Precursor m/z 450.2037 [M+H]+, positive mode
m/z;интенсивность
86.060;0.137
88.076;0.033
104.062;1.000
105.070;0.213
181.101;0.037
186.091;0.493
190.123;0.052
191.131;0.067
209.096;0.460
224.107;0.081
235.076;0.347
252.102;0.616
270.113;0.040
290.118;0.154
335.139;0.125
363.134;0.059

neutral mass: 449.1951
candidate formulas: C21H34F2NO3PS (-0.2 ppm), C26H31N3S2 (+1.1 ppm), C25H27N3O5 (+3.0 ppm), C17H37ClNO8P (+4.2 ppm), C20H28ClN7O3 (+4.9 ppm); 83 CHNOPSFCl formulas within 5 ppm
formula: C25H27N3O5
rdbe: 14
class: Organoheterocyclic compounds / Isoindoles and derivatives
groups: lactam; imide; tertiary amine; benzene ring; morpholine
name: Iberdomide
smiles: O=C1CCC(N2Cc3c(OCc4ccc(CN5CCOCC5)cc4)cccc3C2=O)C(=O)N1
instrument: Orbitrap ID-X
collision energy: 45% (normalized)
